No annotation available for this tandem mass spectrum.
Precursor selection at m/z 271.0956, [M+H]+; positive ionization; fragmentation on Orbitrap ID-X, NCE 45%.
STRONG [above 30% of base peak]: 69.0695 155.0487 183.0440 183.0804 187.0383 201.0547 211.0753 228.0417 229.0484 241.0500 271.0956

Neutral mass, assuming [M+H]+: 271.0956 - 1.0073 = 270.0883 Da.
A 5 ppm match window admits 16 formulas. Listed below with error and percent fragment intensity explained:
C10H15N4O3P +0.5 ppm, 91%
C8H18N2O6S -0.9 ppm, 100%
C16H14O4 -3.3 ppm, 100%
Tied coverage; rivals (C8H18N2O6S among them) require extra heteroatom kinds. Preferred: C16H14O4, -3.3 ppm, RDBE 10.
Working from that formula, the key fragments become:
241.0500 C14H9O4+, loss of C2H6
211.0753 C14H11O2+, loss of C2H4O2
201.0547 C12H9O3+, loss of C4H6O
187.0383 C11H7O3+, loss of C5H8O
183.0440 C12H7O2+, loss of C4H8O2
155.0487 C11H7O+, loss of C5H8O3
69.0695 C5H9+, loss of C11H6O4; prenyl cation
Bond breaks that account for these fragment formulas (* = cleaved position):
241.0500 *C(*)=CCc1c2ccoc2c(O)c2oc(=O)ccc12
201.0547 *Cc1c2ccoc2c(*)c2oc(=O)ccc12
187.0383 *c1c2ccoc2c(*)c2oc(=O)ccc12
69.0695 *CC=C(C)C
What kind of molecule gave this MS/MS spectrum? Phenylpropanoids and polyketides > Coumarins and derivatives
Has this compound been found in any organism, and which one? Angelica dahurica
Identification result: Alloimperatorin (C16H14O4) with SMILES CC(C)=CCc1c2ccoc2c(O)c2oc(=O)ccc12.
